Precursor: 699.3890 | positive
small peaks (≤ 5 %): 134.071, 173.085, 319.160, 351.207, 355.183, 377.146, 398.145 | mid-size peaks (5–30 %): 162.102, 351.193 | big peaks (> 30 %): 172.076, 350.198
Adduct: [2M+H]+
Formula: C20H23N5O
Fragments: 350.198 C20H24N5O+; 172.076 C11H10NO+; 162.102 C9H12N3+
Groups: amide, aniline nitrogen, benzene ring, piperidine, pyrimidine
Smiles: O=C(NC1CCN(c2ncccn2)CC1)c1cccc(N2CC=CC2)c1
Name: 3-(2,5-dihydro-1H-pyrrol-1-yl)-N-[1-(pyrimidin-2-yl)piperidin-4-yl]benzamide
Instrument: Bruker timsTOF Pro 2
Collision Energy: 40 eV
Ccs: 265.2
